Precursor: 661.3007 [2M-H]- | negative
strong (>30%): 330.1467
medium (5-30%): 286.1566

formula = C17H21N3O4
fragments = 330.1467 C17H20N3O4-; 286.1566 C16H20N3O2-
rdbe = 9
groups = carboxylic acid, amide, piperidine, furan, pyrazole
smiles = o1ccc(C(=O)N2CCC(n3cc(C(=O)O)cn3)CC2)c1C(C)C
name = 1-{1-[2-(propan-2-yl)furan-3-carbonyl]piperidin-4-yl}-1H-pyrazole-4-carboxylic acid
instrument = Bruker timsTOF Pro 2
collision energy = 20/40/60 eV combined
ccs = 261.3
